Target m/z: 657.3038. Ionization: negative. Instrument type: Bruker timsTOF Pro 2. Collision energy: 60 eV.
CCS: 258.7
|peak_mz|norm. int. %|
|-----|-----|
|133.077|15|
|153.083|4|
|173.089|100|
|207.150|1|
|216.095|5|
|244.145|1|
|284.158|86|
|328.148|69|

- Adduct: [2M-H]-
- From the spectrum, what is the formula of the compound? C15H21F2N3O3
- Main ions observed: 328.148 C15H20F2N3O3-; 284.158 C14H20F2N3O-; 173.089 C8H11F2N2-
- Proposed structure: CC(C)Cn1cc(C(F)F)c(C(=O)N2CCCC(C(=O)O)C2)n1
